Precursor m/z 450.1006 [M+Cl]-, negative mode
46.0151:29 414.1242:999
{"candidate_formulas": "C10H25Cl2F2N7O4 (-0.3 ppm), C19H21N5O4S (-0.5 ppm), C14H27ClF4NO4P (+2.3 ppm), C12H27ClN7O3PS (-2.5 ppm); 88 CHNOPSFCl formulas within 5 ppm", "formula": "C19H21N5O4S", "groups": "amide; sulfone; benzene ring; pyrazole", "smiles": "CCC(CS(=O)(=O)c1ccccc1)NC(=O)c1cnn(-c2ccc(=O)[nH]n2)c1C", "instrument": "Orbitrap ID-X", "collision_energy": "NCE 15"}
